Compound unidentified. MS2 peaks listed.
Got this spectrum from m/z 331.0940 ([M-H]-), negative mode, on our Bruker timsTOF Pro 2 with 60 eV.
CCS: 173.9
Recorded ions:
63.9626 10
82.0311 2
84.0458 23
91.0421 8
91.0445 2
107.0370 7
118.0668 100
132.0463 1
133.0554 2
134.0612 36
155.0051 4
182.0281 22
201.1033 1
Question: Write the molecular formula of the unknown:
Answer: C14H18F2N2O3S
Question: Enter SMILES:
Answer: O=C1CCCN1CC(C)Nc1ccc(S(=O)(=O)C(F)F)cc1
